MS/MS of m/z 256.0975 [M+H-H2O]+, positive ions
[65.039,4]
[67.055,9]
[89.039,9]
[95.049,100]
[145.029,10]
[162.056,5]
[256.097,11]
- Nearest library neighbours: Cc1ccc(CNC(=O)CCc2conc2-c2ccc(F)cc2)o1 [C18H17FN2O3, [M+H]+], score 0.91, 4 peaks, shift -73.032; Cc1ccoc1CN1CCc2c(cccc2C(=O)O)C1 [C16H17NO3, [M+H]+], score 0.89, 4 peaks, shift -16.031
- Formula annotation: C15H15NO4
- Major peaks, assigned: 162.056 C9H8NO2+; 145.029 C9H5O2+; 95.049 C6H7O+; 89.039 C7H5+; 67.055 C5H7+; 65.039 C5H5+
- Canonical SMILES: O=C(NC1CCCC1C(=O)O)c1cc2ccccc2o1
- Instrument: Bruker timsTOF Pro 2
- CE: stepped 20/40/60 eV
- Collision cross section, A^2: 156.0
